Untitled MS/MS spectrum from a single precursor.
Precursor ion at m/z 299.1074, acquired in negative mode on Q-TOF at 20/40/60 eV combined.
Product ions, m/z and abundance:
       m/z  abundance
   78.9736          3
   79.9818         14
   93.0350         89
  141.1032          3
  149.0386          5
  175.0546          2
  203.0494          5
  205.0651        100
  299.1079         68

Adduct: [M-H]-
Neutral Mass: 300.1144
Precursor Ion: C13H19N2O4S-
Fragments: 205.0651 C7H13N2O3S-, 203.0494 C7H11N2O3S-, 149.0386 C4H9N2O2S-, 93.0350 C6H5O-, 79.9818 H2NO2S-, 78.9736 HNO2S-
Formula: C13H20N2O4S
Rdbe: 5
Groups: alcohol, tertiary amine, sulfonamide, benzene ring, pyrrolidine
Name: 1-(2-hydroxy-3-phenoxypropyl)pyrrolidine-3-sulfonamide
Smiles: c1ccc(OCC(O)CN2CCC(S(N)(=O)=O)C2)cc1
